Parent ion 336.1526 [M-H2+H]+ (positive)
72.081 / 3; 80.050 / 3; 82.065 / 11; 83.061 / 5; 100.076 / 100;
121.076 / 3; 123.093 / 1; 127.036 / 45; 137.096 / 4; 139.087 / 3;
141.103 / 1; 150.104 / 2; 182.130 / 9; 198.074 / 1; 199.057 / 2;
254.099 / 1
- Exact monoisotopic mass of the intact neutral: 337.1613
- Molecular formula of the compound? C14H22F3N3O3
- Interpreted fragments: 137.096 C9H13O+; 127.036 C4H6F3O+; 100.076 C5H10NO+; 83.061 C4H7N2+; 82.065 C5H8N+; 72.081 C4H10N+
- Which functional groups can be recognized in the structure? amide, lactam, secondary amine, piperidine, piperazine, trifluoromethyl
- Top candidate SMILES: N1(C2CCCN(C(=O)CCOCC(F)(F)F)C2)CCNCC1=O
- Common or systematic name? 1-{1-[3-(2,2,2-trifluoroethoxy)propanoyl]piperidin-3-yl}piperazin-2-one
- Which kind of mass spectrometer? Bruker timsTOF Pro 2
- Collision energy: 40 eV
- CCS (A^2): 166.7
